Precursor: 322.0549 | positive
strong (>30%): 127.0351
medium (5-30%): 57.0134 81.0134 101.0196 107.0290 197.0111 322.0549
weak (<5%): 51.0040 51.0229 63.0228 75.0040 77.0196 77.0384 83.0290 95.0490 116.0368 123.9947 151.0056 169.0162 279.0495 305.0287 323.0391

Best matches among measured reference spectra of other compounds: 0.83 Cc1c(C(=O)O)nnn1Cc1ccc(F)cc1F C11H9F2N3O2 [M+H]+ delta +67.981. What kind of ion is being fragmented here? [M+H]+. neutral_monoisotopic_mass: 321.0480. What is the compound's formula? C15H10ClF2N3O. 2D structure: c12ccc(Cl)cn1cc(C(=O)NCc1ccc(F)cc1F)n2. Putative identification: 6-CHLORO-N-[(2,4-DIFLUOROPHENYL)METHYL]IMIDAZO[1,2-A]PYRIDINE-2-CARBOXAMIDE. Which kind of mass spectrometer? Orbitrap ID-X, MSn scans merged into one pseudo-MS2. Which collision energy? merged NCE 20/30/40/60.
